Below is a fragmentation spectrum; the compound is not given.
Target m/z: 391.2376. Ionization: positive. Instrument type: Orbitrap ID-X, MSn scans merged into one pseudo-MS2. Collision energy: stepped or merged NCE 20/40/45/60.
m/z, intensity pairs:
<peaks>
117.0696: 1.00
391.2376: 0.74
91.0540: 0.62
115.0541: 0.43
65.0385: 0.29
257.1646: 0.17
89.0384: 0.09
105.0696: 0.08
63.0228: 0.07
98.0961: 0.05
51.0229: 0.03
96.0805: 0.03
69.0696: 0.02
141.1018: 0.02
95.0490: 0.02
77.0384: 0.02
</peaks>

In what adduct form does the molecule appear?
[M+H]+
Elemental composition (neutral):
C25H30N2O2
SMILES:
CCC(CC)(C1=NC(Cc2ccccc2)CO1)C1=NC(Cc2ccccc2)CO1
